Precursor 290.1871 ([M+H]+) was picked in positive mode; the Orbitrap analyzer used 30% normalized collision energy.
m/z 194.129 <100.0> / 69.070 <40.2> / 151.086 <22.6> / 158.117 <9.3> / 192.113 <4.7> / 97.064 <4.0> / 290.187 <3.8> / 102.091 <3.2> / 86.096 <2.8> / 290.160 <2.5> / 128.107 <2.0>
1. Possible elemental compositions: C16H23N3O2 (+2.8 ppm), C14H28NO3P (-3.0 ppm), C15H28ClNO2 (-3.6 ppm); 5 CHNOPSFCl formulas within 5 ppm
2. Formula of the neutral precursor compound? C16H23N3O2
3. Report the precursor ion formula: C16H24N3O2+
4. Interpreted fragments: 194.129 C10H16N3O+, 192.113 C10H14N3O+, 151.086 C8H11N2O+, 97.064 C6H9O+, 69.070 C5H9+
5. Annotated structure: C1CCCC1C(=O)N1CCN(c2ccc(OC)cn2)CC1
